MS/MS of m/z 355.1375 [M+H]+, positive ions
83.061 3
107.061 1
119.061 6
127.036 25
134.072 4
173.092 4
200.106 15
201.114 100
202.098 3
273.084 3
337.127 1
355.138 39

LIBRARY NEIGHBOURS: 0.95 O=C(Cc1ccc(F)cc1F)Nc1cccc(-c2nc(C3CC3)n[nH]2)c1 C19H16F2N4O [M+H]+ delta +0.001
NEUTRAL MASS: 354.1292
CANDIDATE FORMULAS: C19H16F2N4O (+2.8 ppm), C12H19N8O3P (-4.4 ppm), C13H21ClF2N4O3 (+9.0 ppm); 83 CHNOPSFCl formulas within 10 ppm
FORMULA: C19H16F2N4O
PRECURSOR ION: C19H17F2N4O+
SMILES: O=C(Cc1c(F)cccc1F)Nc1cccc(-c2nc(C3CC3)n[nH]2)c1
INSTRUMENT: Bruker timsTOF Pro 2
COLLISION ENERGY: 40 eV
CCS: 190.3
